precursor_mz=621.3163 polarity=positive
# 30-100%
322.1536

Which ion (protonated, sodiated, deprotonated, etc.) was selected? [2M+Na]+
What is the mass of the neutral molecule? 299.1634
Formula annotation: C17H21N3O2
Annotate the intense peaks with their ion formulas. 322.1536 C17H21N3NaO2+
Hydrogen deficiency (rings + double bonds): 9
Instrument: Bruker timsTOF Pro 2
Collision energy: 60 eV
CCS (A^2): 242.5
